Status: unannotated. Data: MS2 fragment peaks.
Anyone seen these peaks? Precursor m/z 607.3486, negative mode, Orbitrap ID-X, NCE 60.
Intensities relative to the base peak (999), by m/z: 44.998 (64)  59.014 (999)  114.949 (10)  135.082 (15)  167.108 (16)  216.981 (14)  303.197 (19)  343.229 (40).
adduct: [M+HCOO]-
neutral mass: 562.3506
fragments: 343.229 C22H31O3-, 59.014 C2H3O2-, 44.998 CHO2-
diagnostic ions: 59.014 = acetate or sugar cross-ring ion
formula: C32H50O8
rdbe: 8
smiles: CC(=O)OC(C)(C)CCC(=O)C(C)(O)C1C(O)CC2(C)C3CC=C4C(CC(O)C(O)C4(C)C)C3(C)C(=O)CC12C
name: Cucurbitacin IIa
